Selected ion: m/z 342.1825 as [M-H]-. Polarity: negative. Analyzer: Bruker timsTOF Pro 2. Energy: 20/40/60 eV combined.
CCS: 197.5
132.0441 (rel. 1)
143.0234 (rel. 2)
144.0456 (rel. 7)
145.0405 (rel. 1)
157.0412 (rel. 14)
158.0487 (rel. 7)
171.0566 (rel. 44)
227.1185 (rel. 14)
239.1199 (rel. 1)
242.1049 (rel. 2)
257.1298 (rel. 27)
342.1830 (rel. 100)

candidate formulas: C19H25N3O3 (+0.5 ppm), C16H26FN3O4 (-2.8 ppm), C18H30ClNO3 (-4.8 ppm), C11H26FN5O6 (+8.9 ppm); 38 CHNOPSFCl formulas within 10 ppm
formula: C19H25N3O3
fragments: 257.1298 C15H17N2O2-; 227.1185 C14H15N2O-; 171.0566 C10H7N2O-; 158.0487 C9H6N2O-; 157.0412 C9H5N2O-
smiles: C1(C(O)C(=O)NC2CC2)CCN(Cc2ccc(OC)c(C#N)c2)CC1
